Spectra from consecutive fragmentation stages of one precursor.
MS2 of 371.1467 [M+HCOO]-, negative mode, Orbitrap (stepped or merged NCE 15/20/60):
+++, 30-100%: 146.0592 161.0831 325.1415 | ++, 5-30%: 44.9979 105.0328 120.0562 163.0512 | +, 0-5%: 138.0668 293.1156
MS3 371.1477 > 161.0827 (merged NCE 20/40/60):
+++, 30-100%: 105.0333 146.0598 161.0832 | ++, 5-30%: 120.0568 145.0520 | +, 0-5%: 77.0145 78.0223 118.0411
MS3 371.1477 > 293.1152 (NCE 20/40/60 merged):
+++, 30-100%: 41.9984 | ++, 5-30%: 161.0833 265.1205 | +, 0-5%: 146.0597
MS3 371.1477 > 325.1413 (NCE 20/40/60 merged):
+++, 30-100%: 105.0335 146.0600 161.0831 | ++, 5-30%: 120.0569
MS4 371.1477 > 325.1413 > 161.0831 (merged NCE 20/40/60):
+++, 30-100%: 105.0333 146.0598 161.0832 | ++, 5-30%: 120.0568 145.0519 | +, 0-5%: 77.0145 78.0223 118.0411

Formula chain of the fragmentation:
C17H19N6O4- -(C9H10N2O4)-> C8H9N4-
C17H19N6O4- -(C2H6O3)-> C15H13N6O-
C17H19N6O4- -(CH2O2)-> C16H17N6O2- -(C8H8N2O2)-> C8H9N4-
Q: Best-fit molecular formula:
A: C16H18N6O2
Q: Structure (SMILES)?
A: c12cc(NC(=O)NCc3cccnc3OC)cnc1n(C)nc2C
